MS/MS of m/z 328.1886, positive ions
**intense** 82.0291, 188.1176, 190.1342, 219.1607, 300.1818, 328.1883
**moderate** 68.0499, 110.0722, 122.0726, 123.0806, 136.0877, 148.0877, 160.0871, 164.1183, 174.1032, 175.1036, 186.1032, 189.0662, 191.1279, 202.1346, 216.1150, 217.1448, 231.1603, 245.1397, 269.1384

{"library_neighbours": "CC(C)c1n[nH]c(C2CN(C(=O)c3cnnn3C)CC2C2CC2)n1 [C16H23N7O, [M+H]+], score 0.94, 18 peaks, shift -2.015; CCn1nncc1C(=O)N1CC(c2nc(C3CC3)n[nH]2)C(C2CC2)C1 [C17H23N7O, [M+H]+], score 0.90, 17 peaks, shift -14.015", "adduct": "[M+H]+", "formula": "C16H21N7O", "fragments": "245.1397 C13H17N4O+; 219.1607 C12H19N4+; 190.1342 C11H16N3+; 188.1176 C11H14N3+; 136.0877 C7H10N3+", "rdbe": "10", "smiles": "Cn1nncc1C(=O)N1CC(c2nc(C3CC3)n[nH]2)C(C2CC2)C1", "instrument": "Bruker timsTOF Pro 2", "collision_energy": "stepped 20/40/60 eV", "ccs": "180.5"}
